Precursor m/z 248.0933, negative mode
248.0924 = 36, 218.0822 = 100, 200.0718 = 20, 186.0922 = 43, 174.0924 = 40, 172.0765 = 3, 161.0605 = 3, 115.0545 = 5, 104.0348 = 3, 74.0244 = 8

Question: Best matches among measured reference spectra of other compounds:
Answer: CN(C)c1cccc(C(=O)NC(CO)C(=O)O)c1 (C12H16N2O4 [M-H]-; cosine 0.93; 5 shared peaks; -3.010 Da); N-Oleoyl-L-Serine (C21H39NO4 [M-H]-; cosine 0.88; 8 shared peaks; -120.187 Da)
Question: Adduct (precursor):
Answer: [M-H]-
Question: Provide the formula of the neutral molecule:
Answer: C13H15NO4
Question: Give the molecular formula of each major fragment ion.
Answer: 218.0822 C12H12NO3-, 200.0718 C12H10NO2-, 186.0922 C12H12NO-, 174.0924 C11H12NO-, 172.0765 C11H10NO-, 115.0545 C9H7-, 104.0348 C3H6NO3-, 74.0244 C2H4NO2-
Question: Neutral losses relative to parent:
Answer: CH2O (formaldehyde) to 218.0822
Question: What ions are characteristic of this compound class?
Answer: 74.0244 = glycinate
Question: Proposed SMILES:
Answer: O=C(NC(CO)C(=O)O)C1Cc2ccccc2C1
Question: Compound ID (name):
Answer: (2S)-2-[(2,3-dihydro-1H-inden-2-yl)formamido]-3-hydroxypropanoic acid
Question: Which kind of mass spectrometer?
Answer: Bruker timsTOF Pro 2
Question: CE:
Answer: 20 eV
Question: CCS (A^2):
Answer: 163.1
